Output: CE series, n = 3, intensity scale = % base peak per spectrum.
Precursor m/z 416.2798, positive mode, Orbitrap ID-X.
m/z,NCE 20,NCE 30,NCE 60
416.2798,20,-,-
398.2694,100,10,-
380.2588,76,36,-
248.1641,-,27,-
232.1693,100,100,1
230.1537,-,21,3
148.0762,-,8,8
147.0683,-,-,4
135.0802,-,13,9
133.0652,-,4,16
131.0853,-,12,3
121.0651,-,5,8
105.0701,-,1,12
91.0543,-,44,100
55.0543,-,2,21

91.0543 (C7H7+) becomes the base peak at high energy, while 232.1693 (C15H22NO+) holds that role at low energy.
ADDUCT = [M+H]+
FRAGMENTS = 398.2694 C25H36NO3+, 380.2588 C25H34NO2+, 248.1641 C15H22NO2+, 232.1693 C15H22NO+, 230.1537 C15H20NO+, 135.0802 C9H11O+, 133.0652 C9H9O+, 131.0853 C10H11+
FORMULA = C25H37NO4
CLASS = Benzenoids > Benzene and substituted derivatives > Benzyl alcohols
SMILES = OCc1cc(C(O)CNCCCCCCOCCCCc2ccccc2)ccc1O
NAME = salmeterol
